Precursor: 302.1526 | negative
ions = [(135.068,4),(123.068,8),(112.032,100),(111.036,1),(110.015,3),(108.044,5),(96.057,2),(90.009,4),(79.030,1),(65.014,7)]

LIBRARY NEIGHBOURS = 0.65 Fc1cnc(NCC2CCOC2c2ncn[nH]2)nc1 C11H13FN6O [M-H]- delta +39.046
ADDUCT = [M-H]-
FORMULA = C14H18FN7
PRECURSOR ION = C14H17FN7-
FRAGMENTS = 123.068 C5H7N4-, 112.032 C4H3FN3-, 108.044 C4H4N4-
GROUPS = pyrrolidine, pyrimidine, aryl fluoride
SMILES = CNc1cc(N2CCCC2CNc2cc(F)ncn2)ncn1
NAME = 6-(2-{[(6-fluoropyrimidin-4-yl)amino]methyl}pyrrolidin-1-yl)-N-methylpyrimidin-4-amine
INSTRUMENT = Bruker timsTOF Pro 2
COLLISION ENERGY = 60 eV
CCS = 170.3
